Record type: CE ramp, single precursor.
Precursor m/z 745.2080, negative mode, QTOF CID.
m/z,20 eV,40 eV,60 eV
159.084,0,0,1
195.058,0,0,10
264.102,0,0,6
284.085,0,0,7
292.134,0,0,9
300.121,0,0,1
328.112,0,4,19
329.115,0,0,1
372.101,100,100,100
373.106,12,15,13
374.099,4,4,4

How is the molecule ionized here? [2M-H]-. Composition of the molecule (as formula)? C20H20ClNO4. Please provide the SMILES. O=C(O)c1ccc(CNC(=O)C2(c3ccccc3Cl)CCOCC2)cc1.
